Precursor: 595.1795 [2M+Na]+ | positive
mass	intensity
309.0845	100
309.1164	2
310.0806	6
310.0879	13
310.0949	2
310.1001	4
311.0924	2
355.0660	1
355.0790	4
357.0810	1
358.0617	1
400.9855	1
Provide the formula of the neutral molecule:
C15H14N2O4
What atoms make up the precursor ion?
C30H28N4NaO8+
Unsaturation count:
10
MS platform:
Bruker timsTOF Pro 2
Energy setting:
20 eV
Collision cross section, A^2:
224.4
